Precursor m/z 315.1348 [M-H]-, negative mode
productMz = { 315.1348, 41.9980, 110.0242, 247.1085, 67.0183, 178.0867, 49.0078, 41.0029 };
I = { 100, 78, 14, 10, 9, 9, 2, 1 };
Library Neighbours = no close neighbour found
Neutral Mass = 316.1423
Candidate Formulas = C17H20N2O4 (-0.7 ppm), C12H20F4N2O3 (+3.4 ppm), C18H21FN2S (+3.6 ppm), C17H23ClF2O (+4.8 ppm); 23 CHNOPSFCl formulas within 5 ppm
Formula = C17H20N2O4
Fragments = 247.1085 C13H15N2O3-, 178.0867 C10H12NO2-, 110.0242 C5H4NO2-, 67.0183 C4H3O-, 41.9980 CNO-
Diagnostic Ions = 41.9980 = cyanate
Smiles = CCCOc1cccc(C(=O)NCCNC(=O)c2ccco2)c1
Name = N-{2-[(3-propoxybenzoyl)amino]ethyl}-2-furamide
Instrument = Orbitrap ID-X
Collision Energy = NCE 20/30/60 merged
